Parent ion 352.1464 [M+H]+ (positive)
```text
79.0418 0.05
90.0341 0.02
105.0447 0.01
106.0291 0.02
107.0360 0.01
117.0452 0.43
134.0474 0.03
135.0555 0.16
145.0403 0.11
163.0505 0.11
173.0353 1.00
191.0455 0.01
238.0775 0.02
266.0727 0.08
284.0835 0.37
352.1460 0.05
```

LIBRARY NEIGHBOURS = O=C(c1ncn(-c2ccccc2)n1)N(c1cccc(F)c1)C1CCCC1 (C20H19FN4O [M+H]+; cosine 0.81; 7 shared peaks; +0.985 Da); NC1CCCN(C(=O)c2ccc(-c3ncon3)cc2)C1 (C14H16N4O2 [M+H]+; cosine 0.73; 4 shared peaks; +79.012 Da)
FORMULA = C20H18FN3O2
FRAGMENTS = 284.0835 C15H11FN3O2+, 173.0353 C9H5N2O2+, 117.0452 C7H5N2+
SMILES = O=C(c1coc(-c2cccnc2)n1)N(c1ccc(F)cc1)C1CCCC1
INSTRUMENT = Bruker timsTOF Pro 2
COLLISION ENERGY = 40 eV
CCS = 184.3
